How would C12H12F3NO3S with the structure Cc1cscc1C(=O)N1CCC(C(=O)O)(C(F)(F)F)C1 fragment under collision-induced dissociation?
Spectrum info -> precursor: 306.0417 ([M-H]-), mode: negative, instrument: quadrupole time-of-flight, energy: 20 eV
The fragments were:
140.0162 7 / 202.0322 15 /
202.0405 3 / 222.0402 100 /
223.0376 4 / 242.0448 33 "C11H10F2NOS-" /
262.0511 30 "C11H11F3NOS-"
Ion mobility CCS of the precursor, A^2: 242.9
